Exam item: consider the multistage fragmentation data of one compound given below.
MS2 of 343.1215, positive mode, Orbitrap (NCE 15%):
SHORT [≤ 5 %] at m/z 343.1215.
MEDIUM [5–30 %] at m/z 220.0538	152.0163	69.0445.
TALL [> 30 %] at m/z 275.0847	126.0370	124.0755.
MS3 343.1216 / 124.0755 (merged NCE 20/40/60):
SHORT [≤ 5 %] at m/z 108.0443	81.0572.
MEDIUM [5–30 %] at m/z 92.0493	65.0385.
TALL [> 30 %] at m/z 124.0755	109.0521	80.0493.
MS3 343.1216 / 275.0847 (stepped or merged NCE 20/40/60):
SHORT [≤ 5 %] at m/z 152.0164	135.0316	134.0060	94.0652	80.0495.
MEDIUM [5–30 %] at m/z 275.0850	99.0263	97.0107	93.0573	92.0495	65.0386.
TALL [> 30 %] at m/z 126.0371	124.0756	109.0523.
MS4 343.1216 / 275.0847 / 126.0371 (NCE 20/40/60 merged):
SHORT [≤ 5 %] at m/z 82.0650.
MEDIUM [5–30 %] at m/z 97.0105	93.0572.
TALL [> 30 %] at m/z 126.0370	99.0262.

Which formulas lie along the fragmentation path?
C17H19N4O2S+, minus C10H9N3OS gives C7H10NO+
C17H19N4O2S+, minus C3H4N2 gives C14H15N2O2S+, minus C8H7NO2 gives C6H8NS+
Question: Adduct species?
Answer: [M+H]+
Question: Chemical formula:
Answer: C17H18N4O2S
Question: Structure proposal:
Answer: COc1ccccc1NC(=O)NCC(c1cccs1)n1cccn1
